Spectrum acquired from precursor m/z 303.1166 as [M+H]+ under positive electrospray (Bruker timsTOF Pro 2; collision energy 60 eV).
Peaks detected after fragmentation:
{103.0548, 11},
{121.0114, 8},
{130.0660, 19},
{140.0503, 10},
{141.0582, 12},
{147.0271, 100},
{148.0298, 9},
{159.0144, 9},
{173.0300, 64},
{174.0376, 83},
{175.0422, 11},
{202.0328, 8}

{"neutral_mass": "302.1089", "precursor_ion": "C16H19N2O2S+", "fragments": "202.0328 C11H8NOS+; 174.0376 C10H8NS+; 173.0300 C10H7NS+; 159.0144 C9H5NS+", "formula": "C16H18N2O2S", "rdbe": "9", "groups": "amide, alcohol, pyridine, pyrrolidine, thiophene", "smiles": "Cc1nc(-c2ccsc2)ccc1C(=O)N1CCC(C)(O)C1", "name": "3-methyl-1-[2-methyl-6-(thiophen-3-yl)pyridine-3-carbonyl]pyrrolidin-3-ol"}
